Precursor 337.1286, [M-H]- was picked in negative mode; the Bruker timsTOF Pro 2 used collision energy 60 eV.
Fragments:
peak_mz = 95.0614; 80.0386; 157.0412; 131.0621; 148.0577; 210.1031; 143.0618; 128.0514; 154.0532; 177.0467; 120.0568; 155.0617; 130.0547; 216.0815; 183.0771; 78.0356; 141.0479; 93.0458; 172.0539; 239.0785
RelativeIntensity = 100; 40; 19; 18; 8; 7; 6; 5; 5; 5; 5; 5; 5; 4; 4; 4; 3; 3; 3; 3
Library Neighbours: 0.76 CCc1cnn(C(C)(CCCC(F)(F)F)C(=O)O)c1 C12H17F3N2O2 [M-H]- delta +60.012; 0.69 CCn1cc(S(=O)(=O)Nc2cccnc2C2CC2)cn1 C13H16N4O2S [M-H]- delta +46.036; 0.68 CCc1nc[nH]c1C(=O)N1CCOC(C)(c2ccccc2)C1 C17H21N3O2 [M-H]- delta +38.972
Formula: C16H17F3N4O
Precursor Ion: C16H16F3N4O-
Fragments: 210.1031 C13H12N3-; 157.0412 C9H5N2O-; 155.0617 C10H7N2-; 154.0532 C10H6N2-; 143.0618 C9H7N2-; 120.0568 C6H6N3-; 95.0614 C5H7N2-
Groups: amide, tertiary amine, benzene ring, pyrazole, trifluoromethyl
Smiles: CCc1cc(C(=O)Nc2cccc3c2CN(CC(F)(F)F)C3)[nH]n1
